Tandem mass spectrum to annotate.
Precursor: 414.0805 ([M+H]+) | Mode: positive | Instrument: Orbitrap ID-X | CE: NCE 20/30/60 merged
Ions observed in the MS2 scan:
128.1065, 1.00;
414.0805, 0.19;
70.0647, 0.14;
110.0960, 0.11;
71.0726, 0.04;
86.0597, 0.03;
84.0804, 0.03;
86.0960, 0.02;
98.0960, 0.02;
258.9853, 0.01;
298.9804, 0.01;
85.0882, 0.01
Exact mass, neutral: 413.0732
Ion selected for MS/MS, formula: C18H22Cl2N3O2S+
Write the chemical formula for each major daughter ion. 128.1065 C7H14NO+; 110.0960 C7H12N+; 71.0726 C4H9N+; 70.0647 C4H8N+
Identify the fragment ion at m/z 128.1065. C7H14NO+
Proposed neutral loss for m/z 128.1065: C11H8Cl2N2OS
Identify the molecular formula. C18H21Cl2N3O2S
Degree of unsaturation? 9
Moieties: amide, tertiary amine, benzene ring, morpholine, thiazole, aryl chloride
In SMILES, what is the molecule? CC1CN(CC(=O)Nc2ncc(Cc3ccc(Cl)cc3Cl)s2)CC(C)O1
